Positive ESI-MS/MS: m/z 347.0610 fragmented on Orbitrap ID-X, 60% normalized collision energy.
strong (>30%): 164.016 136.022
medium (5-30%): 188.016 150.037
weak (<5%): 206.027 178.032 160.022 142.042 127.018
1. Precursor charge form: [M+H]+
2. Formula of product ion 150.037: C8H8NS+
3. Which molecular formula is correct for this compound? C17H15ClN2O2S
4. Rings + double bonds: 11
5. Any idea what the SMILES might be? CN(C(=O)CC1Sc2ccccc2NC1=O)c1ccc(Cl)cc1
